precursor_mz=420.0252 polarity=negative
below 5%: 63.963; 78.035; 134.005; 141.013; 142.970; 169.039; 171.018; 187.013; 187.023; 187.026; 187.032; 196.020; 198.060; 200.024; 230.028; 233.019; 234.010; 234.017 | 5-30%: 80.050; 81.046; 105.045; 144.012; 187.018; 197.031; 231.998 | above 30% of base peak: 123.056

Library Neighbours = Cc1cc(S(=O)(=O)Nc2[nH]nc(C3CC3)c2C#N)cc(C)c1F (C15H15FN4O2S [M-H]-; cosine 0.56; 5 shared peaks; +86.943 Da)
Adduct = [M-H]-
Neutral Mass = 421.0322
Formula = C18H16ClN3O3S2
Fragments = 187.018 C6H7N2O3S-; 144.012 C5H6NO2S-; 123.056 C6H7N2O-; 81.046 C4H5N2-; 80.050 C5H6N-
Groups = amide, aniline nitrogen, sulfonamide, benzene ring, aryl chloride
Name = 4-({2-[(4-chlorophenyl)sulfanyl]phenyl}sulfamoyl)-1-methyl-1H-pyrrole-2-carboxamide
Smiles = Cn1cc(S(=O)(=O)Nc2ccccc2Sc2ccc(Cl)cc2)cc1C(N)=O
Instrument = Bruker timsTOF Pro 2
Collision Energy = 60 eV
Ccs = 189.8
